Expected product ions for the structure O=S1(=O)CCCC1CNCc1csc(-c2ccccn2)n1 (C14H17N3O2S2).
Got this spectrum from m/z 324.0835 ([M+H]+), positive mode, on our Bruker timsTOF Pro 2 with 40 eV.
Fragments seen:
high	175.033
mid	70.996 / 105.046
low	131.061
